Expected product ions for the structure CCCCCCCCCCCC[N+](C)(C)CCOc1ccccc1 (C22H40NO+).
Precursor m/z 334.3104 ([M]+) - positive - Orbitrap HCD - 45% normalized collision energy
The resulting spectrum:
S (> 30 %)	72.0806 [C4H10N+], 58.0650 [C3H8N+], 334.3116 [C22H40NO+]
M (5–30 %)	166.1229 [C10H16NO+], 57.0698 [C4H9+], 121.0647 [C8H9O+]
